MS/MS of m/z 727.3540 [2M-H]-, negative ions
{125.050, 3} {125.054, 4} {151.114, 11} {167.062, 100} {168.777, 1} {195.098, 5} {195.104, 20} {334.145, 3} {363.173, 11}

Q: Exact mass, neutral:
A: 364.1798
Q: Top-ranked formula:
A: C19H25FN2O4
Q: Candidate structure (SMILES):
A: CC(=O)Nc1ccc(F)c(NC(=O)C(C)(CC(=O)O)C2CCCCC2)c1
Q: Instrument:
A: Bruker timsTOF Pro 2
Q: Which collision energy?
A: 60 eV
Q: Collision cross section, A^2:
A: 257.7
